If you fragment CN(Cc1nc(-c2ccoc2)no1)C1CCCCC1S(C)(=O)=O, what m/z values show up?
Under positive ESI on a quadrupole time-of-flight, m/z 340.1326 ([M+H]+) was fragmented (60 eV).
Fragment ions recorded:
m/e|Abund
204.106|8
96.081|2
84.080|13
82.065|2
81.070|100
81.000|29
79.054|40
77.038|5
67.055|3
62.990|4
Ion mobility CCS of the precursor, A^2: 177.4
